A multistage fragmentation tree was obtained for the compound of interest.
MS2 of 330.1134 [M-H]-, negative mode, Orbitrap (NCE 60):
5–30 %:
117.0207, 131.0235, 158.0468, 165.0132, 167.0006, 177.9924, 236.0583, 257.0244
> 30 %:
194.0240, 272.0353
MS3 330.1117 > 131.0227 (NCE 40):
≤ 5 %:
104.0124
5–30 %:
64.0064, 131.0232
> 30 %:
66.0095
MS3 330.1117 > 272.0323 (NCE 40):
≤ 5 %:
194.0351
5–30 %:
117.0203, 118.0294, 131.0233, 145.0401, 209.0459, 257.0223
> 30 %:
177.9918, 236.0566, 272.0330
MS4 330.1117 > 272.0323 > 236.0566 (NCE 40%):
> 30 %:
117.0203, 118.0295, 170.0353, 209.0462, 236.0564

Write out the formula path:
C16H17ClN5O- -(C11H16ClO)-> C5HN5-
C16H17ClN5O- -(C4H10)-> C12H7ClN5O- -(ClH)-> C12H6N5O-
{"formula": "C16H18ClN5O", "smiles": "COc1ccc(CNc2nc(Cl)nc3c2ncn3C(C)C)cc1"}
